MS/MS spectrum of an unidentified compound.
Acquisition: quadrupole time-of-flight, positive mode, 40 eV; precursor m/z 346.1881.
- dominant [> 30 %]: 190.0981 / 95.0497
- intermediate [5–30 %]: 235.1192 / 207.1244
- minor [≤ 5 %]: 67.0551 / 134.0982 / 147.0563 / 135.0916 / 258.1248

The [M+H]+ assignment implies a neutral mass of 346.1881 - 1.0073 = 345.1808 Da.
Of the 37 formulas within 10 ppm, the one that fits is C17H23N5O3 (+2.1 ppm, RDBE 9).
Peak-by-peak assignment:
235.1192 C11H15N4O2+, loss of C6H9NO
207.1244 C10H15N4O+, loss of C7H9NO2
190.0981 C10H12N3O+, loss of C7H12N2O2
95.0497 C6H7O+, loss of C11H17N5O2
Suggested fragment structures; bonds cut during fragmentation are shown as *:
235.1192 *C(=O)CN1CCCC(c2cc(C(N)=O)[nH]n2)C1
207.1244 *CN1CCCC(c2cc(C(N)=O)[nH]n2)C1
95.0497 *C(C)c1ccco1
Spectrum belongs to 3-[1-({[1-(furan-2-yl)ethyl]carbamoyl}methyl)piperidin-3-yl]-1H-pyrazole-5-carboxamide (C17H23N5O3); structure given as C(C(=O)NC(C)c1ccco1)N1CCCC(c2cc(C(N)=O)[nH]n2)C1.
